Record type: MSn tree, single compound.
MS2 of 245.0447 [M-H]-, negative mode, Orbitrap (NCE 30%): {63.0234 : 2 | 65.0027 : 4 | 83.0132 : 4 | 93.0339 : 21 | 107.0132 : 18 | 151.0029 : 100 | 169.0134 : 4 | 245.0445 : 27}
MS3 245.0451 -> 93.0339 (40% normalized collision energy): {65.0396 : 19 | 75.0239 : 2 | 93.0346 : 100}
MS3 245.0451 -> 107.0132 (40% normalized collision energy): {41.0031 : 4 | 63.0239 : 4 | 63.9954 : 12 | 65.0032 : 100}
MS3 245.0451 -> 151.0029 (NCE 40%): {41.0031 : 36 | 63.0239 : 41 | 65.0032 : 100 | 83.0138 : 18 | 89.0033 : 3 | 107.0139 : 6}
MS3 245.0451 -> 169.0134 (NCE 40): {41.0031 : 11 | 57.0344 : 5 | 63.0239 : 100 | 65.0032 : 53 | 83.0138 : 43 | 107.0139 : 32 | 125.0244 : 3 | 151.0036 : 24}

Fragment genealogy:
C13H9O5- -(C7H4O4)-> C6H5O-
C13H9O5- -(C7H6O3)-> C6H3O2-
C13H9O5- -(C6H6O)-> C7H3O4-
Q: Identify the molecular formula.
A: C13H10O5
Q: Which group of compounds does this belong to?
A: Benzenoids / Benzene and substituted derivatives
Q: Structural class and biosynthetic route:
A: Polyketides > Phloroglucinols
Q: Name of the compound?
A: iriflophenone
Q: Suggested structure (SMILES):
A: c1cc(O)ccc1C(=O)c1c(O)cc(O)cc1O
Q: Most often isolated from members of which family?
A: Iridaceae
